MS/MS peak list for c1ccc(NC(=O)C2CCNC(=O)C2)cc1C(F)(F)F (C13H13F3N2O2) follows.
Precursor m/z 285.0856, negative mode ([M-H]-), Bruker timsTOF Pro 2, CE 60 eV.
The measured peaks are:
160.038 (100)
120.026 (34)
212.033 (9)
100.019 (6)
Ion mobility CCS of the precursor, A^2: 162.5
